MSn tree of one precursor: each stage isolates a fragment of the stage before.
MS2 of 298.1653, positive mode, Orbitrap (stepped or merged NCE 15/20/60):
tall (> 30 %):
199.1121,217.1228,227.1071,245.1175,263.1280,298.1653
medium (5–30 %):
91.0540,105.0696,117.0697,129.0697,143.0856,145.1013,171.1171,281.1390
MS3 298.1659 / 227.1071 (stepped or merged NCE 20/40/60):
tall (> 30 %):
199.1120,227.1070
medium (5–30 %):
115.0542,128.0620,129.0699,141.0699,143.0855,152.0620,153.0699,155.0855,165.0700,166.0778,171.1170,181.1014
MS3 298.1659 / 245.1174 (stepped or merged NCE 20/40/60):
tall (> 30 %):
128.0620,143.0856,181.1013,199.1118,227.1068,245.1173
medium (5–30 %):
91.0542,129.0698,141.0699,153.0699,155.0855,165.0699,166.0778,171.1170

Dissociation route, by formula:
C15H24NO5+, minus H9NO3 gives C15H15O2+
C15H24NO5+, minus H7NO2 gives C15H17O3+
adduct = [M+NH4]+
formula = C15H20O5
class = Prenol lipids / Terpene lactones
smiles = C=C1C(=O)OC2C1C(O)CC1(C)C(O)CCC(C=O)C21
